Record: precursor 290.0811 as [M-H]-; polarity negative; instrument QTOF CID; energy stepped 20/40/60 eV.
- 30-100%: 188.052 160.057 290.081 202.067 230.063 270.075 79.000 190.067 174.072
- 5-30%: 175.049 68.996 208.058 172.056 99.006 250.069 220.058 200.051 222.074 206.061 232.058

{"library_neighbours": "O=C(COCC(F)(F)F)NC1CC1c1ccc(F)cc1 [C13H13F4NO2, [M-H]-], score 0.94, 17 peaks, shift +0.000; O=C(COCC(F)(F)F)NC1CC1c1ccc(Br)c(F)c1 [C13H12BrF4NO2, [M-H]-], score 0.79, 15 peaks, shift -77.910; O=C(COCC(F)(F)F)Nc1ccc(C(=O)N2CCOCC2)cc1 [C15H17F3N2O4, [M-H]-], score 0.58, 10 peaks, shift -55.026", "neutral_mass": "291.0882", "candidate_formulas": "C13H13F4NO2 (+0.5 ppm), C13H22ClNS2 (+0.5 ppm), C6H13F4N7S (-1.9 ppm), C14H9N7O (+5.2 ppm), C14H17N3S2 (+6.8 ppm); 41 CHNOPSFCl formulas within 10 ppm", "formula": "C13H13F4NO2", "precursor_ion": "C13H12F4NO2-", "smiles": "O=C(COCC(F)(F)F)NC1CC1c1cccc(F)c1"}
